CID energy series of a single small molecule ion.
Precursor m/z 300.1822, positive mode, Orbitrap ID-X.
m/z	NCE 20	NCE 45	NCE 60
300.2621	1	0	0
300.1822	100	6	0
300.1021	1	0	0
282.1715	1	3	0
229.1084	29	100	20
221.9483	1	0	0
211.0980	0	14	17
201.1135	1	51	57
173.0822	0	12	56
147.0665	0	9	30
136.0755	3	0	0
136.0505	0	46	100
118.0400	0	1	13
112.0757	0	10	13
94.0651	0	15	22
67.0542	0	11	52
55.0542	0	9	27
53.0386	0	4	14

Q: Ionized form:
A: [M+H]+
Q: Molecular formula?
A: C16H21N5O
Q: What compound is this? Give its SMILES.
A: O=C(NCC1CC1)C1CCCN(c2ncnc3[nH]ccc23)C1
